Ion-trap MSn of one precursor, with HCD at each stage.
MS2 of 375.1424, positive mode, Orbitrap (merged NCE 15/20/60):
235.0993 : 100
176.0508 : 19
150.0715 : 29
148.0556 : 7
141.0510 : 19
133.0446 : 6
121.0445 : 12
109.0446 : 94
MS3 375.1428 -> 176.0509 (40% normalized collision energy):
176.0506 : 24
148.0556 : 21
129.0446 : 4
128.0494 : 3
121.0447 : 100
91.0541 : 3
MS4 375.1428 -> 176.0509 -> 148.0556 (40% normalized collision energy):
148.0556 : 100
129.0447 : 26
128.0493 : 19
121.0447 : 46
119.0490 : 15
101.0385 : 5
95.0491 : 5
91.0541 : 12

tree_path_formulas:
C19H18F3N4O+ -(C9H11F2N3)-> C10H7FNO+ -(CO)-> C9H7FN+
{"adduct": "[M+H]+", "formula": "C19H17F3N4O", "smiles": "c1c(C(C)N(C)C(=O)c2cn(Cc3cccc(F)c3)nn2)ccc(F)c1F"}
